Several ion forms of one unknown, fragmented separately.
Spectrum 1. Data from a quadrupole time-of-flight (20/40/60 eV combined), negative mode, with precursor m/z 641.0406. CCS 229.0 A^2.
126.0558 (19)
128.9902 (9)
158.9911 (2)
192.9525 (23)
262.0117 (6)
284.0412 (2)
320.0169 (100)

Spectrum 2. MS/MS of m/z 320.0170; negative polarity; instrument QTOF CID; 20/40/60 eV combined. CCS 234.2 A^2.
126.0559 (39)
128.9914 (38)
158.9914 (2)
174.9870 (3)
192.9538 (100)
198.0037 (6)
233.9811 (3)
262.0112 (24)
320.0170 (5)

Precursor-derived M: 321.0239 from 641.0406 as [2M-H]-; 321.0243 from 320.0170 as [M-H]-.
FORMULA: C12H13ClFNO4S
FRAGMENTS: from the [2M-H]- precursor, 320.0169 C12H12ClFNO4S-, 126.0558 C6H8NO2-
SMILES: c1cc(F)cc(Cl)c1S(=O)(=O)N(CC(=O)O)C1CCC1
